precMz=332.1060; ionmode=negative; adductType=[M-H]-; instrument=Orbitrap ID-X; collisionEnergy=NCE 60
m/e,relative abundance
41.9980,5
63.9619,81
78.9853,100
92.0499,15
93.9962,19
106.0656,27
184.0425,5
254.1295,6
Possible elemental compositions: C9H16FN9O2S (+0.3 ppm), C14H18F3N3OS (+3.0 ppm), C16H19N3O3S (-4.3 ppm); 32 CHNOPSFCl formulas within 5 ppm
Proposed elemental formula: C16H19N3O3S
Product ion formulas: 106.0656 C7H8N-, 78.9853 CH3O2S-, 63.9619 O2S-
Top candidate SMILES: c1cc(C)ccc1N(CC(=O)NCc1ccncc1)S(C)(=O)=O
Name: 2-[4-methyl(methylsulfonyl)anilino]-N-(4-pyridinylmethyl)acetamide
